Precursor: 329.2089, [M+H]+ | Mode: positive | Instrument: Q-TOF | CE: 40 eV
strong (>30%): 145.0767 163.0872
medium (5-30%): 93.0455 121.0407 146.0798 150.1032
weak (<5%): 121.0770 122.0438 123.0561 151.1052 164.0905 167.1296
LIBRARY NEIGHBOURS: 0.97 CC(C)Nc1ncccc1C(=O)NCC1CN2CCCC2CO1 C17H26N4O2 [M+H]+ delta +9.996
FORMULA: C17H24N6O
NAME: N-{2-ethyl-5H,6H,7H,8H-[1,2,4]triazolo[1,5-a]pyridin-8-yl}-2-[(propan-2-yl)amino]pyridine-3-carboxamide
SMILES: CC(C)Nc1ncccc1C(=O)NC1CCCn2nc(CC)nc21
